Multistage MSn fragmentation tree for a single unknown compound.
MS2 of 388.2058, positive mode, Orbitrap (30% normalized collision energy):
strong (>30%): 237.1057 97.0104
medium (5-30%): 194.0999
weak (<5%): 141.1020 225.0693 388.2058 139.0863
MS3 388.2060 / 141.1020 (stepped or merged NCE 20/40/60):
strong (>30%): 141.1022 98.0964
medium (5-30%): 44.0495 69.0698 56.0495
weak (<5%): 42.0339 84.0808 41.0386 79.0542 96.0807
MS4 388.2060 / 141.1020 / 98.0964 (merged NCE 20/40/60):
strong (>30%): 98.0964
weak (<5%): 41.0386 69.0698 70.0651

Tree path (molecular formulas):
C21H30N3O2S+, minus C14H17NOS gives C7H13N2O+, minus CHNO gives C6H12N+
Precursor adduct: [M+H]+
Deduce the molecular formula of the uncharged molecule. C21H29N3O2S
Structure, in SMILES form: COc1ccc(CCNC(=O)NCC2CCN(Cc3ccsc3)CC2)cc1
